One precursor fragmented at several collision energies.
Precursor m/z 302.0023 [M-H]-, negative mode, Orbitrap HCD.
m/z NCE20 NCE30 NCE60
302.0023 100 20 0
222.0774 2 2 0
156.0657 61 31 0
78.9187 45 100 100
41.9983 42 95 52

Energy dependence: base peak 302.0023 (C11H13BrNO4-) at low CE -> 78.9187 (Br-) at high CE.
fragments	78.9187 Br-; 41.9983 CNO-
formula	C11H14BrNO4
smiles	N(CC1(O)CCOCC1)C(=O)c1ccc(Br)o1
